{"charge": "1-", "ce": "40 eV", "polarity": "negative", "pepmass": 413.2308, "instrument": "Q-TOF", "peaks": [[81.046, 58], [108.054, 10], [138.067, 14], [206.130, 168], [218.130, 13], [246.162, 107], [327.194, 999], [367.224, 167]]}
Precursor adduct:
[M+HCOO]-
Composition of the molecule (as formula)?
C20H28N6O
For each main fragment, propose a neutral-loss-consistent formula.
367.224 C20H27N6O-, 327.194 C17H23N6O-, 206.130 C11H16N3O-
In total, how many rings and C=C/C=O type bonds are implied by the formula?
10
Functional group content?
amide, pyrazole
Can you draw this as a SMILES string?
Cn1cc(C(=O)NCc2nnc(C3CC3)n2C2CC2)c(C2CCCCC2)n1
